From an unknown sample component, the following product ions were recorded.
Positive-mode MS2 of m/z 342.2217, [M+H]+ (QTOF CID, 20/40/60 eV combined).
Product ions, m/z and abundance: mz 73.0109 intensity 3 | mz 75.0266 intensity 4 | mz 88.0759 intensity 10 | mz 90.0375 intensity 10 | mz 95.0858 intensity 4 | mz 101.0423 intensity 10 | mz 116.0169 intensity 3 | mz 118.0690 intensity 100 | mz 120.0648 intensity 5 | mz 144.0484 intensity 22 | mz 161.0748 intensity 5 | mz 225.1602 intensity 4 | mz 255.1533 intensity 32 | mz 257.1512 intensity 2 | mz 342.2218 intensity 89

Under [M+H]+, neutral M equals 342.2217 - 1.0073 = 341.2144 Da.
A 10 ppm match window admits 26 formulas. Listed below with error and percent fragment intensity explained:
C17H31N3O2S +2.1 ppm, 97%
C12H32ClN7S +4.6 ppm, 77%
C10H28FN9OS +6.6 ppm, 95%
Candidate C17H31N3O2S preferred (+2.1 ppm, RDBE 4); candidates such as C10H28FN9OS achieve the same coverage only with more heteroatom kinds.
Reading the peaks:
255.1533 C13H23N2OS+, loss of morpholine (C4H9NO)
225.1602 C12H21N2O2+, loss of C5H11NS
161.0748 C6H13N2OS+, loss of C11H19NO
144.0484 C6H10NOS+, loss of C11H22N2O
118.0690 C5H12NS+, loss of C12H20N2O2
101.0423 C5H9S+, loss of C12H23N3O2
90.0375 C3H8NS+, loss of C14H24N2O2
88.0759 C4H10NO+, loss of C13H22N2OS
75.0266 C3H7S+, loss of C14H25N3O2
Confirmed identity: N-{[1-(morpholin-4-yl)cyclohexyl]methyl}-1,4-thiazepane-4-carboxamide, C17H31N3O2S, O=C(NCC1(N2CCOCC2)CCCCC1)N1CCCSCC1
